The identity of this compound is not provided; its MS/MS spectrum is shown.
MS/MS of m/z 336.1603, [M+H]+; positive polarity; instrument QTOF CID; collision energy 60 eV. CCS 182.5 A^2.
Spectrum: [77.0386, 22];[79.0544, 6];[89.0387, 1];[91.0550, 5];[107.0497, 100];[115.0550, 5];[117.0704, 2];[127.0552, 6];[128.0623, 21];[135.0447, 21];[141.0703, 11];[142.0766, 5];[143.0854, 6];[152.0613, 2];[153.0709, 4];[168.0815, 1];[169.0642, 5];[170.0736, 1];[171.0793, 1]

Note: [M+H]+ assumed; M = 336.1603 - 1.0073 = 335.1530 Da.
43 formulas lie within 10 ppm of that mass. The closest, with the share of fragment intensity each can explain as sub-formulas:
C14H21N7OS +0.6 ppm, 100%
C18H22FNO4 -0.8 ppm, 100%
C21H21NO3 +2.6 ppm, 100%
C16H22ClN5O +5.2 ppm, 100%
Result: C21H21NO3 (+2.6 ppm, RDBE 12). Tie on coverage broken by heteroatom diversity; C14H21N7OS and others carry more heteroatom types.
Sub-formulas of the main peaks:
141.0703 C11H9+, loss of C10H13NO3
135.0447 C8H7O2+, loss of C13H15NO
128.0623 C10H8+, loss of C11H14NO3
127.0552 C10H7+, loss of C11H15NO3
107.0497 C7H7O+, loss of C14H15NO2
79.0544 C6H7+, loss of C15H15NO3
77.0386 C6H5+, loss of C15H17NO3; phenyl
The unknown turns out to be 4-[(1-{2',3'-dihydrospiro[cyclopropane-1,1'-inden]-3-yl}-N-methylformamido)methyl]benzoic acid; its formula is C21H21NO3 and its SMILES is CN(Cc1ccc(C(=O)O)cc1)C(=O)C1CC12CCc1ccccc12.
